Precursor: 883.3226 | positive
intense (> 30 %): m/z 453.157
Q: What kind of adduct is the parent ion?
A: [2M+Na]+
Q: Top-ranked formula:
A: C21H26N4O4S
Q: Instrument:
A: Bruker timsTOF Pro 2
Q: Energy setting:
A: 60 eV
Q: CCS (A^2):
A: 281.8
